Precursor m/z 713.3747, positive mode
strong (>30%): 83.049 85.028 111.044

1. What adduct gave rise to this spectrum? [M+H]+
2. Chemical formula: C36H56O14
3. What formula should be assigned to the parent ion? C36H57O14+
4. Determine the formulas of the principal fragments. 111.044 C6H7O2+; 85.028 C4H5O2+; 83.049 C5H7O+
5. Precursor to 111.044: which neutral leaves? C30H50O12
6. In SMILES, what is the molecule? COC1C(O)C(C)OC(OC2C(CO)OC(OC3CC(O)C4(C)C(CCC5C4CCC4(C)C(C6=CC(=O)OC6)CCC54O)C3)C(O)C2O)C1O
7. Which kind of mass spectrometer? Orbitrap ID-X
8. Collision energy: NCE 60
